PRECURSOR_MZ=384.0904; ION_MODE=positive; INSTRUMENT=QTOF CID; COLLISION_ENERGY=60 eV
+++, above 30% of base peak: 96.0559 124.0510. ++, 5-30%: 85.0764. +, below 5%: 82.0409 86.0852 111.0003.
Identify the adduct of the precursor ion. [M+H]+. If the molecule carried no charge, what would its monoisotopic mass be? 383.0819. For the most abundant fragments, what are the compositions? 124.0510 C5H6N3O+; 96.0559 C4H6N3+; 85.0764 C4H9N2+. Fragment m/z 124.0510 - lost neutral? C10H13ClN2O2S. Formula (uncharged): C15H18ClN5O3S. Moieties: amide, sulfonamide, benzene ring, piperazine, aryl chloride. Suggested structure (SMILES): O=C(CCc1nnc[nH]1)N1CCN(S(=O)(=O)c2ccc(Cl)cc2)CC1.
